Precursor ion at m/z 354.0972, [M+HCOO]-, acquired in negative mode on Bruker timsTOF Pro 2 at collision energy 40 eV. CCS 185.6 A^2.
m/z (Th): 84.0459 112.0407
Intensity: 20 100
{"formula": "C13H16ClN5O2", "fragments": "112.0407 C5H6NO2-; 84.0459 C4H6NO-", "smiles": "CNC(=O)C1CC(=O)N(C2CN(c3ncc(Cl)cn3)C2)C1"}
